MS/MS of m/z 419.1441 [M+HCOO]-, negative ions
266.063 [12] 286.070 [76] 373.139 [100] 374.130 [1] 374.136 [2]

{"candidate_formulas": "C13H31N2O4PS2 (-1.0 ppm), C17H21F3N2O4 (+1.5 ppm), C16H26ClF3O4 (-3.4 ppm); 103 CHNOPSFCl formulas within 10 ppm", "formula": "C17H21F3N2O4", "smiles": "O=C(CCC(=O)N1CCOCC1)NCc1cccc(OCC(F)(F)F)c1", "instrument": "Bruker timsTOF Pro 2", "collision_energy": "20 eV", "ccs": "192.0"}
